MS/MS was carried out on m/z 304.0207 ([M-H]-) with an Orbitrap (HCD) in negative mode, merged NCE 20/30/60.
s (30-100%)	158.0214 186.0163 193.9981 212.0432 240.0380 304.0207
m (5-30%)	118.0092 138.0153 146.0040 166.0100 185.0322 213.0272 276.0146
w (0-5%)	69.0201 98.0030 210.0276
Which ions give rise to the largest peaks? 193.9981 C7H4ClF3N-, 186.0163 C8H3F3NO-, 158.0214 C7H3F3N-. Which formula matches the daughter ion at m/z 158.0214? C7H3F3N-. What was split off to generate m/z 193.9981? C3H2N4O. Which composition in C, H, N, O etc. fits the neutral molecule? C10H7ClF3N5O. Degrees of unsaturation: 8. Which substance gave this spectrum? N-[2-chloro-5-(trifluoromethyl)phenyl]-2-(1H-tetraazol-1-yl)acetamide. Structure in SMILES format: O=C(Cn1cnnn1)Nc1cc(C(F)(F)F)ccc1Cl.
